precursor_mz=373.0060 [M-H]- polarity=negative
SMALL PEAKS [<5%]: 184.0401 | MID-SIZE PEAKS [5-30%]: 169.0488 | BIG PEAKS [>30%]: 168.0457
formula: C17H11ClN2O4S
fragments: 168.0457 C11H6NO-
smiles: O=C1Nc2ccc(S(=O)(=O)Nc3cc(Cl)ccc3O)c3cccc1c23
instrument: Bruker timsTOF Pro 2
collision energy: 60 eV
ccs: 178.7
